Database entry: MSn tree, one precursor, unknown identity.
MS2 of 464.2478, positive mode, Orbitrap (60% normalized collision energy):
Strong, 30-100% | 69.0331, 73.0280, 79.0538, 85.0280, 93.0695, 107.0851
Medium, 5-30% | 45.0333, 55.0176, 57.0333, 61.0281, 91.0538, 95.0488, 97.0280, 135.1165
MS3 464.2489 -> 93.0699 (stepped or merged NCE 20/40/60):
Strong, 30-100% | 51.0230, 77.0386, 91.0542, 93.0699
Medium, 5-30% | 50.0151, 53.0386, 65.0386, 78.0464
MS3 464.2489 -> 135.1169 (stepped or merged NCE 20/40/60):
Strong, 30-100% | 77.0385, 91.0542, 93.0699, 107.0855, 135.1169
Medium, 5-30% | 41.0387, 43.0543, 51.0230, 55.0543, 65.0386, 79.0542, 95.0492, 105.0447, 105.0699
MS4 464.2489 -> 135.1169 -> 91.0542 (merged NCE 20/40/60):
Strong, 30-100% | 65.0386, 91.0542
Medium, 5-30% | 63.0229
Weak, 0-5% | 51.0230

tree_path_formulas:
C21H38NO10+ -(C14H29NO10)-> C7H9+
C21H38NO10+ -(C11H23NO10)-> C10H15+ -(C3H8)-> C7H7+
adduct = [M+NH4]+
formula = C21H34O10
smiles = CC1(C)C2CC=C(COC3OC(COC4OCC(O)C(O)C4O)C(O)C(O)C3O)C1C2
name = [(1S,5R)-6,6-Dimethylbicyclo[3.1.1]hept-2-en-2-yl]methyl 6-O-alpha-L-arabinopyranosyl-beta-D-glucopyranoside
reported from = Rhodiola sacra, Rhodiola chrysanthemifolia, Rhodiola sachalinensis, among others
